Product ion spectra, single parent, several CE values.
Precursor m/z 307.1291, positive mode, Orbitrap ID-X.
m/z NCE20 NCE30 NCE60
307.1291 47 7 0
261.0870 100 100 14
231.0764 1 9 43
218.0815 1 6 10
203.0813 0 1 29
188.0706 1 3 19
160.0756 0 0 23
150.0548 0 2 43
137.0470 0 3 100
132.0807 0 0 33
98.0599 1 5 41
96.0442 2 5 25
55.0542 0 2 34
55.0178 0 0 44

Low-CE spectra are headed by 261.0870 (C13H13N2O4+); high-CE spectra are headed by 137.0470 (C7H7NO2+).
1. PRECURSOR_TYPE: [M+H]+
2. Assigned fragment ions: 261.0870 C13H13N2O4+; 231.0764 C12H11N2O3+; 218.0815 C12H12NO3+; 203.0813 C11H11N2O2+; 188.0706 C11H10NO2+; 160.0756 C10H10NO+; 150.0548 C8H8NO2+; 137.0470 C7H7NO2+
3. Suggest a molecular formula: C15H18N2O5
4. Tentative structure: CCOC(=O)NCC1CC(=O)N(c2ccc3c(c2)OCO3)C1
